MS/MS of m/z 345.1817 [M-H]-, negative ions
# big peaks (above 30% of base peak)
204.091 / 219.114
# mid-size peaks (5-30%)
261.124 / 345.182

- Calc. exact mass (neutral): 346.1893
- Which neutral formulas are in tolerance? C19H26N2O4 (-0.8 ppm), C14H27ClN6O2 (+1.7 ppm), C18H31ClO4 (-6.1 ppm); 39 CHNOPSFCl formulas within 10 ppm
- Formula: C19H26N2O4
- What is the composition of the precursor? C19H25N2O4-
- Identify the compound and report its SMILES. CC1(C)COc2ccc(NC(=O)CC3(O)CCCC3)cc2N(C)C1=O
- MS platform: Bruker timsTOF Pro 2
- CE: 20 eV
- Collision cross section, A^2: 195.3
